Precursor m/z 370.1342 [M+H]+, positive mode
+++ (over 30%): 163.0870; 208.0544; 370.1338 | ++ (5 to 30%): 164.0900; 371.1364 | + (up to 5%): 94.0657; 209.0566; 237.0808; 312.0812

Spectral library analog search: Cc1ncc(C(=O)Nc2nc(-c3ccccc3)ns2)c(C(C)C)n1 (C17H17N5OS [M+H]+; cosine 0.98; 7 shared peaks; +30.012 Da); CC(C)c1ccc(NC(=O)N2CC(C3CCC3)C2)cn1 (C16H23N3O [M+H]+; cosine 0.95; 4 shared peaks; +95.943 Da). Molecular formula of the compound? C18H19N5O2S. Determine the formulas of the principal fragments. 208.0544 C9H10N3OS+, 163.0870 C9H11N2O+. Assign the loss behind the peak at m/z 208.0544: C9H10N2O. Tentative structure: c1(C(C)C)nc(C)ncc1C(=O)Nc1nc(-c2ccc(OC)cc2)ns1. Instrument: Bruker timsTOF Pro 2. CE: 20 eV. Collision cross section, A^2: 198.4.
